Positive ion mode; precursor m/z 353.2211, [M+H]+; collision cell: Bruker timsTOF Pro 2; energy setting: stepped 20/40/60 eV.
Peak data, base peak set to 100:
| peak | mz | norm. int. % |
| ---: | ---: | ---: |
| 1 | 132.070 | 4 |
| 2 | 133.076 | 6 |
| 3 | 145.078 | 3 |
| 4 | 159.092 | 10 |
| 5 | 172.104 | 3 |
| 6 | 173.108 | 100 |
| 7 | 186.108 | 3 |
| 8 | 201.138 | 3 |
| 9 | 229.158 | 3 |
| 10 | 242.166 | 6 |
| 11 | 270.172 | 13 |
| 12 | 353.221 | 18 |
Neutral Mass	352.2124
Precursor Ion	C18H25N8+
Fragments	270.172 C15H20N5+; 173.108 C11H13N2+; 159.092 C10H11N2+
Formula	C18H24N8
Rdbe	11
Groups	aniline nitrogen; benzene ring
Smiles	c1ccc2c(c1)N(Cc1cnnn1C)CC(C)CN2Cc1cnnn1C
